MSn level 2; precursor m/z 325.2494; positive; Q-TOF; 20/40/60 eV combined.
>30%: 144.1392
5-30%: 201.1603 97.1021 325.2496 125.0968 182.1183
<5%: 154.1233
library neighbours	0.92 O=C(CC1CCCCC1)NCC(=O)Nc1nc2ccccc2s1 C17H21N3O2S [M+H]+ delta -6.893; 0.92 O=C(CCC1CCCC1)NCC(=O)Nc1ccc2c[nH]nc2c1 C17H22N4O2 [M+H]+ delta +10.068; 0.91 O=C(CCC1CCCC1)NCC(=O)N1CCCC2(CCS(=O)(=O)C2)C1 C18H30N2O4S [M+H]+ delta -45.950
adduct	[M+H]+
neutral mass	324.2413
formula	C18H32N2O3
smiles	O=C(CC1CCCCC1)NCC(=O)N1CCC(CCCO)CC1
